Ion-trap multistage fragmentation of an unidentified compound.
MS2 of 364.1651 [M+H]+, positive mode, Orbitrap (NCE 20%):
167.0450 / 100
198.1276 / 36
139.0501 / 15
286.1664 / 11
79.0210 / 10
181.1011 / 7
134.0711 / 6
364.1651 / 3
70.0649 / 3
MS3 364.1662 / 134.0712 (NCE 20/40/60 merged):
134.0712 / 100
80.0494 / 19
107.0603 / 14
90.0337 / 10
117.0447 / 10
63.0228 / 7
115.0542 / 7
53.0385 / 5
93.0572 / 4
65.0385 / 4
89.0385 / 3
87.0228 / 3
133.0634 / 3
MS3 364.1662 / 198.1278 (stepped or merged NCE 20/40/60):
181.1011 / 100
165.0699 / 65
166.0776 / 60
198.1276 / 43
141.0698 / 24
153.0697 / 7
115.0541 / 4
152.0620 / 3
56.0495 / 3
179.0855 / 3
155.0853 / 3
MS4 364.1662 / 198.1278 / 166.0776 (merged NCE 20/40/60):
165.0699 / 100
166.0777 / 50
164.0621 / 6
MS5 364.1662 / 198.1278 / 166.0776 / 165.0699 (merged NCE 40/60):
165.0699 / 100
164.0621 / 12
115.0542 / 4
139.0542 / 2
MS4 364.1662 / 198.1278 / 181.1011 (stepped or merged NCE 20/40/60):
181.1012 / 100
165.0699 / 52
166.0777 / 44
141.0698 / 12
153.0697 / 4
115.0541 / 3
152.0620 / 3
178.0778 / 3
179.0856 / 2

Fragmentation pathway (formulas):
C21H22N3O3+, minus C7H6N2O3 gives C14H16N+, minus CH6N gives C13H10+, minus H gives C13H9+
C21H22N3O3+, minus C7H6N2O3 gives C14H16N+, minus H3N gives C14H13+
Empirical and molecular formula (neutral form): C21H21N3O3
Translate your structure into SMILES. Cn1c(=O)ccn(CC(=O)N2CCCC2c2cccc3ccccc23)c1=O
